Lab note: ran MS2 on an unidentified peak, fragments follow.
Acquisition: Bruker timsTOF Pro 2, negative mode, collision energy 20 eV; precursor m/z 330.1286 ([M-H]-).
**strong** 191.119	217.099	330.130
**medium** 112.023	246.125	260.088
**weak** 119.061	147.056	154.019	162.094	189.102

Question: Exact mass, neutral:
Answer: 331.1354
Question: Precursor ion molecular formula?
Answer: C17H20N3O2S-
Question: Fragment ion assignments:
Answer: 260.088 C13H14N3OS-, 246.125 C13H16N3O2-, 217.099 C12H13N2O2-, 191.119 C11H15N2O-, 112.023 C5H6NS-
Question: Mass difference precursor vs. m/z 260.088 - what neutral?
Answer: C4H6O
Question: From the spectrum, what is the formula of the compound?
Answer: C17H21N3O2S
Question: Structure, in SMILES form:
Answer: CCCC(=O)Nc1cccc(CNC(=O)NCc2cccs2)c1
